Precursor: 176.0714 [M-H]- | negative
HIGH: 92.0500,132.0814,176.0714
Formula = C10H11NO2
Fragments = 132.0814 C9H10N-; 92.0500 C6H6N-
Rdbe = 6
Smiles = O=C(O)C1(Nc2ccccc2)CC1
Instrument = Orbitrap ID-X
Collision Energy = NCE 20/30/60 merged
